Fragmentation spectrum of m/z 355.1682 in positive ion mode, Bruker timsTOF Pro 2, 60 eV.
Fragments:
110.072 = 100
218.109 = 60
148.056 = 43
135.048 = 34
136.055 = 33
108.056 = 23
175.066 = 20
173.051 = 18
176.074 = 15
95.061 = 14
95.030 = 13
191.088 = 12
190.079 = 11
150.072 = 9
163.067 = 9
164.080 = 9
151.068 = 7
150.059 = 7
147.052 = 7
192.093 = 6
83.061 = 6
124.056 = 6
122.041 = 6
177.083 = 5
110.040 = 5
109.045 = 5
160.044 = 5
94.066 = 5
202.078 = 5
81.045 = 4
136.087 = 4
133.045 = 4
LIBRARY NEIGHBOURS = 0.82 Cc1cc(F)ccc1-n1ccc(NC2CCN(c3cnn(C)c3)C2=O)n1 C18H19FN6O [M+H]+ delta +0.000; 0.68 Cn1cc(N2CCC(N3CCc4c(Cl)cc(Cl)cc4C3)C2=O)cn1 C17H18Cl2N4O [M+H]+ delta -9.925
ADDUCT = [M+H]+
CANDIDATE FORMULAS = C20H23ClN4 (-0.6 ppm), C18H19FN6O (+1.4 ppm), C25H22O2 (-3.0 ppm); 60 CHNOPSFCl formulas within 10 ppm
FORMULA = C18H19FN6O
SMILES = Cc1cc(NC2CCN(c3cnn(C)c3)C2=O)nn1-c1cccc(F)c1
